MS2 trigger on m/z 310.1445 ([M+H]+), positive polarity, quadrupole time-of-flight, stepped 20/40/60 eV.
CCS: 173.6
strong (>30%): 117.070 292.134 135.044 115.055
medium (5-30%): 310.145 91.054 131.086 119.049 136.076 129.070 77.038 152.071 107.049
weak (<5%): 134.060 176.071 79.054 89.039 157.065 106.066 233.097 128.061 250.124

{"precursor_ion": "C19H20NO3+", "formula": "C19H19NO3", "groups": "carboxylic acid, amide, benzene ring", "smiles": "c12ccccc1CCC2CC(=O)NCc1cccc(C(=O)O)c1", "name": "3-{[2-(2,3-dihydro-1H-inden-1-yl)acetamido]methyl}benzoic acid"}
